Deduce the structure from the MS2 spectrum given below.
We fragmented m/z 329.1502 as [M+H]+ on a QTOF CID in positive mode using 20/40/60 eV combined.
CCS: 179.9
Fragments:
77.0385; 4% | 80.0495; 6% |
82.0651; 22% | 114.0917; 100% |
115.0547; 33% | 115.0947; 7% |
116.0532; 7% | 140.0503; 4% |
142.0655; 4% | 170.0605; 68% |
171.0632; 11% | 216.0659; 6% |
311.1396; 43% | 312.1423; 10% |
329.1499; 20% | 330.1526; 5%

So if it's [M+H]+, the molecule itself is 329.1502 - 1.0073 = 328.1429 Da.
Within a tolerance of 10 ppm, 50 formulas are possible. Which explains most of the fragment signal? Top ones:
C10H22ClFN6O3 +1.0 ppm, 72%
C9H22FN6O4P +1.5 ppm, 86%
C18H20N2O4 +1.9 ppm, 88%
C10H24N4O6S +3.9 ppm, 75%
C16H17FN6O -5.7 ppm, 73%
Coverage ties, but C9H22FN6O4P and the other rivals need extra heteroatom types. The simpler C18H20N2O4 is right (+1.9 ppm; RDBE 10).
The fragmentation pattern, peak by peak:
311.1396 C18H19N2O3+, loss of water (H2O)
216.0659 C12H10NO3+, loss of C6H11NO
170.0605 C11H8NO+, loss of C7H13NO3
142.0655 C10H8N+, loss of C8H13NO4
140.0503 C10H6N+, loss of C8H15NO4
114.0917 C6H12NO+, loss of C12H9NO3
82.0651 C5H8N+, loss of C13H13NO4
80.0495 C5H6N+, loss of C13H15NO4
77.0385 C6H5+, loss of C12H16N2O4; phenyl
The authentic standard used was [(2S,4S)-4-methoxy-1-(4-phenoxypyridine-2-carbonyl)pyrrolidin-2-yl]methanol, C18H20N2O4, SMILES c1c(Oc2ccccc2)ccnc1C(=O)N1CC(OC)CC1CO.
WARNING: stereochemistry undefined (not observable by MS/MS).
